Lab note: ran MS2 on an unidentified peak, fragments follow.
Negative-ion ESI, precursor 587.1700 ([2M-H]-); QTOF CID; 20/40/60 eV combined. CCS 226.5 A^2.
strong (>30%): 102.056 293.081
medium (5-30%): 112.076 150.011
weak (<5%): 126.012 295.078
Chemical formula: C13H15ClN4O2. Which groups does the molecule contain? carboxylic acid, tertiary amine, benzene ring, aryl chloride. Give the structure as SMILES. CC(C(=O)O)N(C)Cc1cn(-c2ccc(Cl)cc2)nn1.
